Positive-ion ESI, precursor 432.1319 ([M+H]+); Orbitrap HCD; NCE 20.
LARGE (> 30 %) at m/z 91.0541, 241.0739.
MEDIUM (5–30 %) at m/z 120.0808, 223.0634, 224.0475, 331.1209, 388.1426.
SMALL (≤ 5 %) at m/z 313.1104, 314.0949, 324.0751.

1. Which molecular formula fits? C21H22ClN3O5
2. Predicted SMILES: O=C(CNC(=O)OCc1ccccc1)NCCN1Cc2cc(Cl)ccc2OCC1=O
